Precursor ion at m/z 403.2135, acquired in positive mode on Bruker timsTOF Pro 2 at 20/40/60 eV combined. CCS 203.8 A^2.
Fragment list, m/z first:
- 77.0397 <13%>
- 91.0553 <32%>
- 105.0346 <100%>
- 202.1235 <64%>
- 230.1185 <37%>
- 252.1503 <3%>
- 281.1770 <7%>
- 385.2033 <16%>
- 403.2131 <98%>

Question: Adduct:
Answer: [M+H]+
Question: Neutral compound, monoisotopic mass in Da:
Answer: 402.2056
Question: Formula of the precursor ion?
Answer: C24H27N4O2+
Question: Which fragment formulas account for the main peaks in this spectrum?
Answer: 385.2033 C24H25N4O+; 230.1185 C14H16NO2+; 202.1235 C13H16NO+; 105.0346 C7H5O+; 91.0553 C7H7+
Question: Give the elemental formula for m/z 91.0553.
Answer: C7H7+
Question: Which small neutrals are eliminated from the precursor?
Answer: H2O (water) to 385.2033
Question: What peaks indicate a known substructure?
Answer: 105.0346 = benzoyl, 91.0553 = benzyl/tropylium, 77.0397 = phenyl
Question: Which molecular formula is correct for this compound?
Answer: C24H26N4O2
Question: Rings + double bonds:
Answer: 14
Question: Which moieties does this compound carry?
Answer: amide; benzene ring; piperidine; pyrazole
Question: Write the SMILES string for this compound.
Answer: CC1(C(=O)Nc2cnn(Cc3ccccc3)c2)CCCN(C(=O)c2ccccc2)C1
